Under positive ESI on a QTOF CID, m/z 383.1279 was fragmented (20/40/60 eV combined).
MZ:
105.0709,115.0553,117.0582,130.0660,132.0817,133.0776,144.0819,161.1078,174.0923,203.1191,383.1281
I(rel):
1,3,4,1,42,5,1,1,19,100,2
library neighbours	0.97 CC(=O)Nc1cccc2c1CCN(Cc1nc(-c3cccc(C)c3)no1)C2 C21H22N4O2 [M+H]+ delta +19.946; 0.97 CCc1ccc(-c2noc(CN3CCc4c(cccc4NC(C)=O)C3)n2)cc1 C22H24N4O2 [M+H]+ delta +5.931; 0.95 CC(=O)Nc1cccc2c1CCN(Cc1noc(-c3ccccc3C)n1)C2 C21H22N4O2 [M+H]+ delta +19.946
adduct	[M+H]+
candidate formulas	C10H19F5N6O2S (-1.1 ppm), C20H19ClN4O2 (+2.5 ppm), C18H15F5N4 (-2.8 ppm), C18H20F6S (+4.3 ppm), C13H23F4O6P (+9.9 ppm); 147 CHNOPSFCl formulas within 10 ppm
formula	C20H19ClN4O2
smiles	CC(=O)Nc1cccc2c1CCN(Cc1nc(-c3ccc(Cl)cc3)no1)C2
